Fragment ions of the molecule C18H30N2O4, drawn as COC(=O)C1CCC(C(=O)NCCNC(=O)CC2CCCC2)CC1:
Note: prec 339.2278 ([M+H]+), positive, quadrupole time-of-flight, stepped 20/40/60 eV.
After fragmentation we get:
Large [30-100%]:
81.0712 [C6H9+]	154.1239 [C9H16NO+]	212.1289 [C11H18NO3+]	229.1554 [C11H21N2O3+]	339.2291 [C18H31N2O4+]
Medium [5-30%]:
141.0918 [C8H13O2+]	152.1078 [C9H14NO+]	153.1398 [C9H17N2+]	171.1498 [C9H19N2O+]	180.1026 [C10H14NO2+]	211.1449 [C11H19N2O2+]	307.2035 [C17H27N2O3+]
